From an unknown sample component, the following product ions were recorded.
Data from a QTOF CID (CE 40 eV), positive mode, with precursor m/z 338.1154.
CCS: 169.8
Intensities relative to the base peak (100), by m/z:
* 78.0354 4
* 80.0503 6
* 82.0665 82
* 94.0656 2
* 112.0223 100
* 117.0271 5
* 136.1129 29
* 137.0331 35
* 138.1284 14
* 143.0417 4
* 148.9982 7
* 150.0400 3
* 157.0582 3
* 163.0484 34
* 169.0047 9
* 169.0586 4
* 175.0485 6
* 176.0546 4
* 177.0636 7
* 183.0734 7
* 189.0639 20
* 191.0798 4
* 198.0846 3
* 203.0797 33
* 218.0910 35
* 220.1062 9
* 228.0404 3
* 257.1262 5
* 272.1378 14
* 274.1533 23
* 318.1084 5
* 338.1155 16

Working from [M+H]+: M = 338.1154 - 1.0073 = 337.1081 Da.
Note: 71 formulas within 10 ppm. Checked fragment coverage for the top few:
C14H22F2NO2PS +1.3 ppm, 84%
C9H20N7O3PS -1.4 ppm, 77%
C13H18F3N3O2S +2.8 ppm, 84%
C11H15N9O2S +3.5 ppm, 80%
Result: C13H18F3N3O2S (+2.8 ppm, RDBE 5). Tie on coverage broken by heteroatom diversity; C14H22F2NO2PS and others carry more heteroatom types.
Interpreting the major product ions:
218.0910 C9H11F3N3+, loss of C4H8O2S
203.0797 C9H10F3N2+, loss of C4H9NO2S
163.0484 C6H6F3N2+, loss of C7H13NO2S
137.0331 C4H4F3N2+, loss of C9H15NO2S
82.0665 C5H8N+, loss of C8H11F3N2O2S
Cleaved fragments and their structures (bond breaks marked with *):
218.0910 *N1CCC(c2ncc(C(F)(F)F)[nH]2)CC1
203.0797 *CCC(CC*)c1ncc(C(F)(F)F)[nH]1
137.0331 *c1ncc(C(F)(F)F)[nH]1
82.0665 *C1CCN(*)CC1
Hence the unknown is CC1(S(=O)(=O)N2CCC(c3ncc(C(F)(F)F)[nH]3)CC2)CC1, corresponding to C13H18F3N3O2S.
